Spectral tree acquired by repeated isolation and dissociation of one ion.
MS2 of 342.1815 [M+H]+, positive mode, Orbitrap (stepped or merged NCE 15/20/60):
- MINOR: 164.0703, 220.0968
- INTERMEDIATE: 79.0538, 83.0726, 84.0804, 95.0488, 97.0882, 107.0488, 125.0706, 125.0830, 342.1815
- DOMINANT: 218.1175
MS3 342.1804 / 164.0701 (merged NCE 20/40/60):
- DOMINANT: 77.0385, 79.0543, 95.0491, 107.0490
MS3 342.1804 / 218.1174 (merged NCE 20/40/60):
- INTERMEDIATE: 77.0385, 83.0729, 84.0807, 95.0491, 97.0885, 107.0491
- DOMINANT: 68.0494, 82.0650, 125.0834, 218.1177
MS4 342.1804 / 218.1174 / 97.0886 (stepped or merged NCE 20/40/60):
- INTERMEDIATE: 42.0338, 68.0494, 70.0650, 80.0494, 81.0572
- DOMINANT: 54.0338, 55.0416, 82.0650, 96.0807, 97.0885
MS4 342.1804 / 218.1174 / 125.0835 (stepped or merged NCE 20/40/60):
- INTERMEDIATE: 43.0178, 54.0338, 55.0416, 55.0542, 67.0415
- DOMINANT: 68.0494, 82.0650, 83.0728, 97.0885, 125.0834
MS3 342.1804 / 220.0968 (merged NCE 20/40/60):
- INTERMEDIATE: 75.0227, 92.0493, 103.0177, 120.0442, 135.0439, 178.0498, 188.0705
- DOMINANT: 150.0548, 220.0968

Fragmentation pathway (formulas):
C19H24N3O3+, minus C10H14N2O gives C9H10NO2+
C19H24N3O3+, minus C6H8N2O gives C13H16NO2+, minus C7H5O2 gives C6H11N+
C19H24N3O3+, minus C6H8N2O gives C13H16NO2+, minus C6H5O gives C7H11NO+
C19H24N3O3+, minus C7H10N2 gives C12H14NO3+
Question: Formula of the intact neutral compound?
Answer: C19H23N3O3
Question: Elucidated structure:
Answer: c1(OC2CCCN(C(=O)COc3ccccc3)C2)cc(C)nc(C)n1
